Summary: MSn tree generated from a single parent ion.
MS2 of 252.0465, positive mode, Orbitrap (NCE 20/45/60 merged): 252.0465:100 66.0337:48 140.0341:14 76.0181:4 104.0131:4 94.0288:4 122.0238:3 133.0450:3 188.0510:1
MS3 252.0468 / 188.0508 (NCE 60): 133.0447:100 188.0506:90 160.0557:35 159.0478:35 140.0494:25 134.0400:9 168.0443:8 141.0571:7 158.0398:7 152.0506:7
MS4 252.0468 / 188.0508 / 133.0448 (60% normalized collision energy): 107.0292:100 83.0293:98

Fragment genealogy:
C12H8F2NO3+, minus CHFO2 gives C11H7FNO+, minus C2HNO gives C9H6F+
1. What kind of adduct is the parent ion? [M+H]+
2. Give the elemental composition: C12H7F2NO3
3. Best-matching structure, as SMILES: O=C(O)c1ccnc(Oc2ccc(F)cc2F)c1
4. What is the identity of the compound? 2-(2,4-difluorophenoxy)pyridine-4-carboxylic acid
